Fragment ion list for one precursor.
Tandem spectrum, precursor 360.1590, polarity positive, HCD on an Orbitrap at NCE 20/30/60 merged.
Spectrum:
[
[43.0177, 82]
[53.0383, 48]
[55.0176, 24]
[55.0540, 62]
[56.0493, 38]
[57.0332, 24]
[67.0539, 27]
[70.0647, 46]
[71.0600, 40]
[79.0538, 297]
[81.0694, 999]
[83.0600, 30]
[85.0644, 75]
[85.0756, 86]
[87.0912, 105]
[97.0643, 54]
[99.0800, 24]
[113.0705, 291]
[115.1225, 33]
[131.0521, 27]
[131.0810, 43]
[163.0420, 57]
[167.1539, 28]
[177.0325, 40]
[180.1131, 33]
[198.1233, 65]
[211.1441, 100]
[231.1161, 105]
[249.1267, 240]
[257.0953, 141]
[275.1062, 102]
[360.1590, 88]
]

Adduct [M+H]+ -> M = 360.1590 - 1.0073 = 359.1517 Da
5 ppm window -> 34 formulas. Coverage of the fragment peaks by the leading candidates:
C13H19F2N7O3 -0.1 ppm, 99%
C15H25N3O5S +0.6 ppm, 100%
C17H22N5O2P +1.7 ppm, 99%
Second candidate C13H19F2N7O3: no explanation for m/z 131.0521. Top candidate C15H25N3O5S: C6H11OS+.
Preferred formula C15H25N3O5S -- +0.6 ppm, RDBE 5, strongest fragment support.
Interpreting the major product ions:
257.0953 C11H17N2O3S+, loss of C4H9NO2
249.1267 C10H21N2O3S+, loss of C5H5NO2
113.0705 C5H9N2O+, loss of C10H17NO4S
81.0694 C6H9+, loss of C9H17N3O5S
79.0538 C6H7+, loss of C9H19N3O5S
In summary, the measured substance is N1(C(=O)C(=O)NC2CC2)CCN(S(=O)(=O)CC2CCCCO2)CC1, of composition C15H25N3O5S.
Stereochemistry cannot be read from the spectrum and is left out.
